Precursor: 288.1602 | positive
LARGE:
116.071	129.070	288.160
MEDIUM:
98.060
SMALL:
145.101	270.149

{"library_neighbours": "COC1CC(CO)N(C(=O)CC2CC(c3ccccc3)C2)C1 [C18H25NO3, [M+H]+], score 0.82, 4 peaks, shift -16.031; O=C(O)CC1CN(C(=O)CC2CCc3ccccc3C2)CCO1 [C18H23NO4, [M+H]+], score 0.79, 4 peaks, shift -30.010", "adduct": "[M+H]+", "neutral_mass": "287.1521", "candidate_formulas": "C10H21N7OS (+0.3 ppm), C12H24F3NOS (-0.5 ppm), C17H21NO3 (+2.7 ppm), C11H22N5O2P (+6.3 ppm); 17 CHNOPSFCl formulas within 10 ppm", "formula": "C17H21NO3", "precursor_ion": "C17H22NO3+", "fragments": "129.070 C10H9+, 116.071 C5H10NO2+, 98.060 C5H8NO+", "smiles": "O=C(O)C1CCN(C(=O)CC2CCc3ccccc3C2)C1", "instrument": "Bruker timsTOF Pro 2", "collision_energy": "20 eV", "ccs": "166.9"}
